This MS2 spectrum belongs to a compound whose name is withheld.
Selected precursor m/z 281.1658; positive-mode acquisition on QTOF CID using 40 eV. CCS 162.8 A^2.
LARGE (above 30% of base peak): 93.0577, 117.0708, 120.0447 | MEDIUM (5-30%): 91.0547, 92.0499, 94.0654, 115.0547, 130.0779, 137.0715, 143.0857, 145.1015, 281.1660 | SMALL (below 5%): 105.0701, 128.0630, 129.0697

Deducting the [M+H]+ adduct from the precursor gives 281.1658 - 1.0073 = 280.1585 Da.
10 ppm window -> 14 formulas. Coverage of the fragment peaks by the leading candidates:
C15H21FN2O2 -0.7 ppm, 100%
C10H22ClFN6 +2.4 ppm, 66%
C18H20N2O +3.4 ppm, 100%
C15H24N2OS -8.6 ppm, 100%
Tied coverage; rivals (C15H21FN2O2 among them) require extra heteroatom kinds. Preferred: C18H20N2O, +3.4 ppm, RDBE 10.
Identify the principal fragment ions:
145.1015 C11H13+, loss of C7H8N2O
120.0447 C7H6NO+, loss of C11H15N
117.0708 C9H9+, loss of C9H12N2O
93.0577 C6H7N+, loss of C12H14NO
92.0499 C6H6N+, loss of C12H15NO
Fragment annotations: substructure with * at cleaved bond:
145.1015 *CCC1Cc2ccccc2C1
120.0447 *C(=O)Cc1cccnc1
117.0708 *C1Cc2ccccc2C1
93.0577 *Cc1cccnc1
The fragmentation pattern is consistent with O=C(Cc1cccnc1)NCCC1Cc2ccccc2C1, formula C18H20N2O.
